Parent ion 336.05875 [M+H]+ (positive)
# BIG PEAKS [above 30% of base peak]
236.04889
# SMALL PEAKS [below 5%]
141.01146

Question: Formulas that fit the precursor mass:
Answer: C8H16F2N3O5PS (-0.5 ppm), C13H13N5O2S2 (+1.2 ppm), C10H11F2N5O4S (+4.5 ppm); 50 CHNOPSFCl formulas within 5 ppm
Question: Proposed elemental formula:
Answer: C13H13N5O2S2
Question: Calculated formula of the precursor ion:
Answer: C13H14N5O2S2+
Question: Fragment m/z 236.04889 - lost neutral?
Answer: C3H4N2S
Question: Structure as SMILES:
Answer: CCn1c(SCC(=O)Nc2nccs2)nnc1-c1ccco1
Question: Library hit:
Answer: 2-{[4-ethyl-5-(furan-2-yl)-4H-1,2,4-triazol-3-yl]sulfanyl}-N-(1,3-thiazol-2-yl)acetamide
Question: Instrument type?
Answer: Orbitrap ID-X
Question: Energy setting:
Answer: 20% (normalized)
